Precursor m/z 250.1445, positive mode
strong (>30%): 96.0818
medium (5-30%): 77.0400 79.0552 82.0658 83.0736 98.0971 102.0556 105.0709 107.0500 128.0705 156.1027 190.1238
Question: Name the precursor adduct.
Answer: [M+H]+
Question: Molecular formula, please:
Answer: C14H19NO3
Question: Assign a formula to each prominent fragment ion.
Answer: 190.1238 C12H16NO+; 156.1027 C8H14NO2+; 105.0709 C8H9+; 96.0818 C6H10N+; 77.0400 C6H5+
Question: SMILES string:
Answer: COC(=O)CN1CCCC1COc1ccccc1
Question: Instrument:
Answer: Bruker timsTOF Pro 2
Question: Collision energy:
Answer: 40 eV
Question: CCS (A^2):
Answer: 157.3
